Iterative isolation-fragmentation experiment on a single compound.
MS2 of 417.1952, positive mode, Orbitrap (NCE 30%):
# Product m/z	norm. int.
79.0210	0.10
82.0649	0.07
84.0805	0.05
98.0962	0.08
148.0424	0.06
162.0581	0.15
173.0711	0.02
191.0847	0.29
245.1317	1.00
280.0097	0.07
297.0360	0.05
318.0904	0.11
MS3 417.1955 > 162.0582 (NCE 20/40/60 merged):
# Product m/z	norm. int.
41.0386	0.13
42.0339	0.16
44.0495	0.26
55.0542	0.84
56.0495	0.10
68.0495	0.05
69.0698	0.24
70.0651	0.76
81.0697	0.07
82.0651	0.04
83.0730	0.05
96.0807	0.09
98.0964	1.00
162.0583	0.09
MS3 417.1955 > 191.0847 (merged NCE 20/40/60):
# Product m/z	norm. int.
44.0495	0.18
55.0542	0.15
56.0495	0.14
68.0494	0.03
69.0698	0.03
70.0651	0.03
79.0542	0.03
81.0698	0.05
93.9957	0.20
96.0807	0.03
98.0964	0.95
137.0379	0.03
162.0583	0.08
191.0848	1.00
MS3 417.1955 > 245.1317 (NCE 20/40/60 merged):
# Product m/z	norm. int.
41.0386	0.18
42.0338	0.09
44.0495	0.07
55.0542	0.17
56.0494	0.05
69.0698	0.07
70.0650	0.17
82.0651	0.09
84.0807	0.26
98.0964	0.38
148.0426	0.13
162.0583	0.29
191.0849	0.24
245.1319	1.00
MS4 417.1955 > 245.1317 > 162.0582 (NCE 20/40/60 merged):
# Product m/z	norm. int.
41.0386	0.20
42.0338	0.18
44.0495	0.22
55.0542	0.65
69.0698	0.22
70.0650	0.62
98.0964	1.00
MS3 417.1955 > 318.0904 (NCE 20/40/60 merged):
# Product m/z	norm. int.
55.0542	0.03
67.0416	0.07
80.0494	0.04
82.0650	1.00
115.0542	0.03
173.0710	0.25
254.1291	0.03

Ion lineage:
C21H29N4O3S+ -(C15H17N3O)-> C6H12NO2S+
C21H29N4O3S+ -(C14H14N2O)-> C7H15N2O2S+
C21H29N4O3S+ -(C10H8N2O)-> C11H21N2O2S+ -(C5H9N)-> C6H12NO2S+
C21H29N4O3S+ -(C6H13N)-> C15H16N3O3S+
Name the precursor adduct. [M+H]+. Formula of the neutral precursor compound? C21H28N4O3S. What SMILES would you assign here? O=S(=O)(N1CCCCCC1)N1CCC(COc2ccc(-c3ccccc3)nn2)C1.
